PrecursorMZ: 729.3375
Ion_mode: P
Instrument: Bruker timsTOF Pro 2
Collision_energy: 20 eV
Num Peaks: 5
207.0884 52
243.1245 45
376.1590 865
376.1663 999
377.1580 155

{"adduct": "[2M+Na]+", "neutral_mass": "353.1739", "formula": "C20H23N3O3"}
